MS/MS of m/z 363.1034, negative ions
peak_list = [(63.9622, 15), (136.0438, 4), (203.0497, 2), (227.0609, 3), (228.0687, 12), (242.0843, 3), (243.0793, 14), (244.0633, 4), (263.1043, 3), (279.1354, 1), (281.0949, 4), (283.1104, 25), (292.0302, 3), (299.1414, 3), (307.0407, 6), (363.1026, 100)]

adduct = [M-H]-
formula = C15H17FN6O2S
fragments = 228.0687 C11H7FN5-; 136.0438 C4H10NO2S-; 63.9622 O2S-
class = Organoheterocyclic compounds > Pyridines and derivatives > Bipyridines and oligopyridines
groups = sulfonamide; pyridine; aryl fluoride
smiles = c1c(-c2cncc(S(=O)(=O)NC(C)(C)C)c2)cn2nc(N)nc2c1F
instrument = Orbitrap ID-X
collision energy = merged NCE 20/45/60
